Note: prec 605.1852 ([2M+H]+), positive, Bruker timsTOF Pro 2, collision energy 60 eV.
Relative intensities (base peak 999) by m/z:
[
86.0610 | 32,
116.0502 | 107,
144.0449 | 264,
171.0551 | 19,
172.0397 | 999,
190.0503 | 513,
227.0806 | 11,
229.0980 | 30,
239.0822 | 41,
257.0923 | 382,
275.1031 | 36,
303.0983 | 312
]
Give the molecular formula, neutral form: C15H14N2O5. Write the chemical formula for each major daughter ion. 303.0983 C15H15N2O5+, 257.0923 C14H13N2O3+, 172.0397 C10H6NO2+. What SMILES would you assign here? O=C(NC1CCOC1C(=O)O)c1cc(O)nc2ccccc12.
